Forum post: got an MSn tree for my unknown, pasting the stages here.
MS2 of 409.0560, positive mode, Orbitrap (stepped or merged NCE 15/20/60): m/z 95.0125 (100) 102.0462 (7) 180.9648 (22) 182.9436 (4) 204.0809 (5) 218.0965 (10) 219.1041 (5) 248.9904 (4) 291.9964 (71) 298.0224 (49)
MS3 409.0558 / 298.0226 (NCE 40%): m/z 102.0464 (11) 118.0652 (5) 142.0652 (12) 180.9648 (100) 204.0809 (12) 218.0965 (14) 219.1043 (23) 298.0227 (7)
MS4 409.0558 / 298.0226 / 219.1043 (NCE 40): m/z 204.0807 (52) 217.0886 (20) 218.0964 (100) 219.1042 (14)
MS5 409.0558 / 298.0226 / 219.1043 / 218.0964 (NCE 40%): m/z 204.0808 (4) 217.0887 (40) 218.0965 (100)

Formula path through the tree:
C21H18BrN2O2+, minus C5H5NO2 gives C16H13BrN+, minus Br gives C16H13N+, minus H gives C16H12N+
1. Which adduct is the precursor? [M+H]+
2. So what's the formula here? C21H17BrN2O2
3. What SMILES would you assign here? O=C(NCC(c1ccc(Br)cc1)c1c[nH]c2ccccc12)c1ccco1
